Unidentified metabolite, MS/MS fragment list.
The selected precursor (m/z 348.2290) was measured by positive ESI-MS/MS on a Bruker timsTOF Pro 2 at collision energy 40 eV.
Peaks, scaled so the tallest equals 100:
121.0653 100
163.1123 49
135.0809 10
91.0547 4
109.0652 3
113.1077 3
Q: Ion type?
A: [M+H]+
Q: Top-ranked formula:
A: C19H29N3O3
Q: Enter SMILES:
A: CCC1C(=O)NCCN1CC(=O)NC(c1ccc(OC)cc1)C(C)C
